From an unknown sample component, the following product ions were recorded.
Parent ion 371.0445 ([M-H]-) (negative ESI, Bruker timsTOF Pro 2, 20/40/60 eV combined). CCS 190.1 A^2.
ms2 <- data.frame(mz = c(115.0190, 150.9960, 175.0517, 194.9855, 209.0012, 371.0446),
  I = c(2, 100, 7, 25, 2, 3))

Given [M-H]-, one obtains M = 371.0445 + 1.0073 = 372.0518 Da.
We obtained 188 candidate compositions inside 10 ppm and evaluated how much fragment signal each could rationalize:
C9H15ClF2N8S2 0.0 ppm, 100%
C13H10F2N4O7 +0.1 ppm, 100%
C18H13ClN2O5 +1.3 ppm, 100%
C17H13N2O6P +1.8 ppm, 100%
No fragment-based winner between C18H13ClN2O5 and C13H10F2N4O7; C18H13ClN2O5 is assigned (+1.3 ppm, RDBE 13).
The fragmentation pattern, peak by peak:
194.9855 C9H4ClO3-, loss of C9H8N2O2
175.0517 C9H7N2O2-, loss of C9H5ClO3
150.9960 C8H4ClO-, loss of C10H8N2O4
Annotated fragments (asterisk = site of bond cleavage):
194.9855 *OC(=O)c1cc2cc(Cl)ccc2o1
175.0517 *CC(=O)Nc1ccccc1C(N)=O
150.9960 *c1cc2cc(Cl)ccc2o1
Correct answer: NC(=O)c1ccccc1NC(=O)COC(=O)c1cc2cc(Cl)ccc2o1 with formula C18H13ClN2O5
Isomers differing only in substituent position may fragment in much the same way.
